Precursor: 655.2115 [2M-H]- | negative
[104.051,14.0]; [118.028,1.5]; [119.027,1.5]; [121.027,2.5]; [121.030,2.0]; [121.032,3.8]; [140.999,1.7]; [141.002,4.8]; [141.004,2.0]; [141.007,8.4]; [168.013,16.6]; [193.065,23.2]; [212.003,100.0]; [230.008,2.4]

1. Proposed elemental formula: C14H20N2O5S
2. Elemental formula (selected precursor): C28H39N4O10S2-
3. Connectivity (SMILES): CC1(C)CN(S(=O)(=O)NCc2cccc(C(=O)O)c2)CCO1
4. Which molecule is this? 3-({[(2,2-dimethylmorpholin-4-yl)sulfonyl]amino}methyl)benzoic acid
5. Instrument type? Bruker timsTOF Pro 2
6. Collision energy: 60 eV
7. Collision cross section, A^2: 239.6
